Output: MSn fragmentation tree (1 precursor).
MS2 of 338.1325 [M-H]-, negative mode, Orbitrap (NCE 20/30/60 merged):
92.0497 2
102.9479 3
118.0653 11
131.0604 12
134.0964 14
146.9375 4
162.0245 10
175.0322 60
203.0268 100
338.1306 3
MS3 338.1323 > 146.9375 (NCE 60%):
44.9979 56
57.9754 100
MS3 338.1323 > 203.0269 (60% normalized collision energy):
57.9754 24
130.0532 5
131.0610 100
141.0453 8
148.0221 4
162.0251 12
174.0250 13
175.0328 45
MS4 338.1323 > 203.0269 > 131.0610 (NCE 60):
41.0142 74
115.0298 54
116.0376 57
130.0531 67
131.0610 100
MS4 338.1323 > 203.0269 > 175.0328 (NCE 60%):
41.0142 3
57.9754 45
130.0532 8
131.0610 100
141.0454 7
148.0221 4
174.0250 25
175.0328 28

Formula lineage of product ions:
C19H20N3OS- -(C9H13N)-> C10H7N2OS- -(C2OS)-> C8H7N2-
C19H20N3OS- -(C9H13N)-> C10H7N2OS- -(CO)-> C9H7N2S-
- Empirical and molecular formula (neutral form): C19H21N3OS
- Tentative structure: Cc1cccc2[nH]c(SCC(=O)N(c3ccccc3)C(C)C)nc12
